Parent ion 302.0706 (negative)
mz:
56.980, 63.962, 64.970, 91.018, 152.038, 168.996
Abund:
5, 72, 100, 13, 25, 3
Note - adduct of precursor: [M-H]-
Formula: C12H17NO6S
Assign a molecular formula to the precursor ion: C12H16NO6S-
Present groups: carboxylic acid, methoxy, sulfonamide, benzene ring
Structure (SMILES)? COCCN(C)S(=O)(=O)c1ccc(C(=O)O)cc1OC
MS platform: Orbitrap ID-X
CE: 60% (normalized)
